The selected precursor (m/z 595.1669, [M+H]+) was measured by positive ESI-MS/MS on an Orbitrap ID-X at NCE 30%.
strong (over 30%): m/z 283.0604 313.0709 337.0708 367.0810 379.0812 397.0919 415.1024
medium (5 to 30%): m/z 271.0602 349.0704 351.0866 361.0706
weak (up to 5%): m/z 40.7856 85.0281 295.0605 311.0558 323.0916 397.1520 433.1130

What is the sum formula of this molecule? C27H30O15
Best-matching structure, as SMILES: c1cc(-c2cc(=O)c3c(O)c(C4OC(CO)C(O)C(O)C4O)c(OC4OC(CO)C(O)C(O)C4O)cc3o2)ccc1O
Identified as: Saponarin
